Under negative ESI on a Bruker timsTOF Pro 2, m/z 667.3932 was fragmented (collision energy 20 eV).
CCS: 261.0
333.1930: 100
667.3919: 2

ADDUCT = [2M-H]-
FORMULA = C17H26N4O3
